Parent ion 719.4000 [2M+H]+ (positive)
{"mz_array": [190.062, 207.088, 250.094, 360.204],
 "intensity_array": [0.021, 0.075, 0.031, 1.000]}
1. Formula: C18H25N5O3
2. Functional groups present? amide, imide, nitrile, urea
3. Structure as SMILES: Cc1nn(CC(=O)NC(=O)NC2CCCC(C)C2C)c(=O)c(C#N)c1C
4. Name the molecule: 1-[2-(5-cyano-3,4-dimethyl-6-oxo-1,6-dihydropyridazin-1-yl)acetyl]-3-(2,3-dimethylcyclohexyl)urea
5. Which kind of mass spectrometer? Bruker timsTOF Pro 2
6. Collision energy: 20 eV
7. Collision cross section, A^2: 269.3
